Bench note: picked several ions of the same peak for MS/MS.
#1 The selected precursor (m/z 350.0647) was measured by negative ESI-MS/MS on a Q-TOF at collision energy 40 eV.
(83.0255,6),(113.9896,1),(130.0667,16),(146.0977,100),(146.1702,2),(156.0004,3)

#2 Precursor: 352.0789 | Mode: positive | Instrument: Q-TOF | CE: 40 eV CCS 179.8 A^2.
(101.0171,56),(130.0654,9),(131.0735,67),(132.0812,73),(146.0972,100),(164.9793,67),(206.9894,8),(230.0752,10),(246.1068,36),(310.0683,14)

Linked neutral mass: 351.0720 from 350.0647 as [M-H]-, 351.0716 from 352.0789 as [M+H]+
What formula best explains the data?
C15H17N3O3S2
Fragment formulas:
from the [M+H]+ precursor, 164.9793 C3H5N2O2S2+, 146.0972 C10H12N+, 132.0812 C9H10N+, 131.0735 C9H9N+, 101.0171 C3H5N2S+
Annotated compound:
N-{5-[(2,2-dimethyl-2,3-dihydro-1H-indol-1-yl)sulfonyl]-1,3-thiazol-2-yl}acetamide
Candidate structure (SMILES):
CC(=O)Nc1ncc(S(=O)(=O)N2c3ccccc3CC2(C)C)s1
